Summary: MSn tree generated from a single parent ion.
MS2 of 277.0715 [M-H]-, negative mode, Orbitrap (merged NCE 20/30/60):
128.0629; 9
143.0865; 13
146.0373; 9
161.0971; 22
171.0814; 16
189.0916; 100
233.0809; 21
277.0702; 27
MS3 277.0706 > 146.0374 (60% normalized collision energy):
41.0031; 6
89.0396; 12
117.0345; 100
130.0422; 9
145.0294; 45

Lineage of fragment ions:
C14H13O6- -(C5H7O4)-> C9H6O2-
Molecular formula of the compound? C14H14O6. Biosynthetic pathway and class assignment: Terpenoids / Monoterpenoids. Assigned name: beta-Dihydroplumericinic acid. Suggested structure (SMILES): C(C)C1C(=O)OC23C=CC4C(C(=O)O)=COC(OC12)C43. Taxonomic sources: Himatanthus phagedaenicus.
